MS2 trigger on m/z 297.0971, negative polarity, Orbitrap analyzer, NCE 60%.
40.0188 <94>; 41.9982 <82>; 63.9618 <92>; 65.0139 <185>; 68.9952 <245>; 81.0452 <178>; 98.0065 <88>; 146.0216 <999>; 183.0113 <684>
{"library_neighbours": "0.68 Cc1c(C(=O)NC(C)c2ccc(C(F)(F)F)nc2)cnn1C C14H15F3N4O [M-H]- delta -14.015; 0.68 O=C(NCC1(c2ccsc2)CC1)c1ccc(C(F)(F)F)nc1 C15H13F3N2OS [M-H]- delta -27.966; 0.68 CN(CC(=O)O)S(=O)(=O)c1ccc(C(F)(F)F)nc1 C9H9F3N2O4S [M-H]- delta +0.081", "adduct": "[M-H]-", "neutral_mass": "298.1041", "formula": "C13H13F3N4O", "fragments": "146.0216 C6H3F3N-; 68.9952 CF3-; 65.0139 C3HN2-", "diagnostic_ions": "41.9982 = cyanate", "smiles": "[nH]1nc(C(=O)NC(C)c2ccc(C(F)(F)F)nc2)cc1C"}
